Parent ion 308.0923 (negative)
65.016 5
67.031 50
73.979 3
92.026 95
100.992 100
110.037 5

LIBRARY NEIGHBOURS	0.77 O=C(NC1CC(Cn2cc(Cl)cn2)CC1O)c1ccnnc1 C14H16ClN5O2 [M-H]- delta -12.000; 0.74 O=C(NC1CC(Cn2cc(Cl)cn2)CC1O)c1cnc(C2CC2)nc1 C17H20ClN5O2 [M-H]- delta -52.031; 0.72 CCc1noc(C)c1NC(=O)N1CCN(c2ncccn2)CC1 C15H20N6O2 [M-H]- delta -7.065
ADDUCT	[M-H]-
FORMULA	C13H16ClN5O2
PRECURSOR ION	C13H15ClN5O2-
SMILES	O=C(NC1CC(Cn2cc(Cl)cn2)CC1O)c1cn[nH]c1
NAME	rac-N-[(1R,2R)-4-[(4-chloro-1H-pyrazol-1-yl)methyl]-2-hydroxycyclopentyl]-1H-pyrazole-4-carboxamide
INSTRUMENT	Bruker timsTOF Pro 2
COLLISION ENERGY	60 eV
CCS	180.6
